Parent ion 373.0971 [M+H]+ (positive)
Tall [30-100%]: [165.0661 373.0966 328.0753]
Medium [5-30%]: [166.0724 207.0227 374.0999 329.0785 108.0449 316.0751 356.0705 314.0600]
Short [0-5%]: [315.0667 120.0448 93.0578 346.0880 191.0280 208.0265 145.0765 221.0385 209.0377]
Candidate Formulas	C12H19F2N2O7P (+0.1 ppm), C13H19ClF2N2O6 (-0.4 ppm), C17H16N4O4S (+1.6 ppm); 149 CHNOPSFCl formulas within 10 ppm
Formula	C17H16N4O4S
Fragments	356.0705 C17H14N3O4S+; 328.0753 C16H14N3O3S+; 316.0751 C15H14N3O3S+; 165.0661 C8H9N2O2+; 108.0449 C6H6NO+
Rdbe	12
Smiles	NC(=O)COc1ccc(NS(=O)(=O)c2cnn(-c3ccccc3)c2)cc1
Instrument	Bruker timsTOF Pro 2
Collision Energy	20 eV
Ccs	179.8
